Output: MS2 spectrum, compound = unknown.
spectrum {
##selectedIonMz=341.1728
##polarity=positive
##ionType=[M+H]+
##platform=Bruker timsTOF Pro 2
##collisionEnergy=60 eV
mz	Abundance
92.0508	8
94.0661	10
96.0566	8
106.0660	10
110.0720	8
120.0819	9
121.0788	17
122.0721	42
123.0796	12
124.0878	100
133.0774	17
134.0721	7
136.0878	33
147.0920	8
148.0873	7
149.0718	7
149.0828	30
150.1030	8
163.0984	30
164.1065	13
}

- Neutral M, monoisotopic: 340.1648
- Report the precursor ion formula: C17H21N6O2+
- Main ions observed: 136.0878 C7H10N3+, 124.0878 C6H10N3+, 122.0721 C6H8N3+
- m/z 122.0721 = C6H8N3+
- What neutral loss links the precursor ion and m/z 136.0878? C10H11N3O2
- Molecular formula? C17H20N6O2
- How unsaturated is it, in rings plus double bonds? 11
- Detected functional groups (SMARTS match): amide; tertiary amine; nitrile; furan
- Write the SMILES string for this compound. Cc1oc(NC(=O)CN2CCn3c(nnc3C3CC3)C2)c(C#N)c1C
- Name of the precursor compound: N-(3-cyano-4,5-dimethylfuran-2-yl)-2-{3-cyclopropyl-5H,6H,7H,8H-[1,2,4]triazolo[4,3-a]pyrazin-7-yl}acetamide
